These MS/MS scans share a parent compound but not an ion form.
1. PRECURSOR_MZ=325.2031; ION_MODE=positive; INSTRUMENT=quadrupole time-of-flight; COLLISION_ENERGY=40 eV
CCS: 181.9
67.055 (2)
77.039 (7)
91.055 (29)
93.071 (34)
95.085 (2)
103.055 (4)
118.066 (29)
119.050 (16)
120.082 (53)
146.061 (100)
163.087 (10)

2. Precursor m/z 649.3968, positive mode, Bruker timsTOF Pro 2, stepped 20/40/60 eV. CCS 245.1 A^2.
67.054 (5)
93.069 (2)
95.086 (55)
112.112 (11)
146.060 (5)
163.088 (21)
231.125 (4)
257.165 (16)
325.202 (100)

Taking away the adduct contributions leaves 324.1958 from 325.2031 as [M+H]+, 324.1948 from 649.3968 as [2M+H]+.
1. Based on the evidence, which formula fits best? C19H24N4O
2. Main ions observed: from the [M+H]+ precursor, 146.061 C9H8NO+; 120.082 C8H10N+; 118.066 C8H8N+; 93.071 C7H9+; 91.055 C7H7+
3. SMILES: O=C(NCc1ccc(Cn2cccn2)cc1)NC(C1CC1)C1CC1
4. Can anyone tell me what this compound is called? 3-(dicyclopropylmethyl)-1-({4-[(1H-pyrazol-1-yl)methyl]phenyl}methyl)urea
